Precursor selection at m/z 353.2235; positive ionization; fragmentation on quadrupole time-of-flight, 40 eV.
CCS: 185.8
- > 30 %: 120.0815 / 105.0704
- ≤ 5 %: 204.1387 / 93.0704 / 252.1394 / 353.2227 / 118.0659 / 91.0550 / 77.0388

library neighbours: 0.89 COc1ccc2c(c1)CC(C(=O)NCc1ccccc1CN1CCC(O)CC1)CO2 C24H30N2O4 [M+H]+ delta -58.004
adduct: [M+H]+
neutral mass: 352.2151
formula: C22H28N2O2
fragments: 252.1394 C17H18NO+; 204.1387 C13H18NO+; 120.0815 C8H10N+; 105.0704 C8H9+; 93.0704 C7H9+
diagnostic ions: 91.0550 = benzyl/tropylium
smiles: Cc1ccccc1CC(=O)NCc1ccccc1CN1CCC(O)CC1
